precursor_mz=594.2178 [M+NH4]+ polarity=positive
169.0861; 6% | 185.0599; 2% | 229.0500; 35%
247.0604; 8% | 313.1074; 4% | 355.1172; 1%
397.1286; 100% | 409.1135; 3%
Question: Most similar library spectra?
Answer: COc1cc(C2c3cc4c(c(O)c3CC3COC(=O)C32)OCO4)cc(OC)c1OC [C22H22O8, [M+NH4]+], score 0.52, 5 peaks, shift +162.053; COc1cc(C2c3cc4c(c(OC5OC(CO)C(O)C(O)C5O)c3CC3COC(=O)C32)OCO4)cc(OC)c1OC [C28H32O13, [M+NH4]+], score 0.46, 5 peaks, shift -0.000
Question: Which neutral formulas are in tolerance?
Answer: C29H31ClF2N2O6 (+0.2 ppm), C34H29F4O2P (-0.3 ppm), C28H32O13 (-0.5 ppm), C27H33ClF4N2O3S (+0.6 ppm), C26H28F3N6O4P (-3.8 ppm); 369 CHNOPSFCl formulas within 5 ppm
Question: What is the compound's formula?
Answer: C28H32O13
Question: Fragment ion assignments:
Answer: 397.1286 C22H21O7+; 313.1074 C18H17O5+; 247.0604 C13H11O5+; 229.0500 C13H9O4+; 169.0861 C9H13O3+
Question: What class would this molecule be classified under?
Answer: Lignans, neolignans and related compounds > Lignan lactones > Podophyllotoxins
Question: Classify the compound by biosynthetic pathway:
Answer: Shikimates and Phenylpropanoids; Lignans
Question: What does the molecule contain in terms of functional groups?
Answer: lactone; alcohol; methoxy; glycoside; benzene ring
Question: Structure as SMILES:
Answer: COc1cc(C2c3cc4c(cc3C(OC3OC(CO)C(O)C(O)C3O)C3COC(=O)C23)OCO4)cc(OC)c1OC
Question: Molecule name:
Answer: Podophyllotoxin 4-O-glucoside
Question: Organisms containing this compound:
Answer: Sinopodophyllum hexandrum, Linum flavum, Linum catharticum, Linum cariense
Question: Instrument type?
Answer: Orbitrap ID-X
Question: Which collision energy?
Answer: 20% (normalized)
